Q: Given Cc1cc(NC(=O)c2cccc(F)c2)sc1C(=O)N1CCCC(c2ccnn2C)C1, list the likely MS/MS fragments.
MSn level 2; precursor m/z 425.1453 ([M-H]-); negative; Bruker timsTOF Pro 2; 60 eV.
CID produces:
82.9964 169
95.0306 193
106.0303 380
110.0075 346
138.0017 167
165.0495 999
194.0768 775
232.0243 168
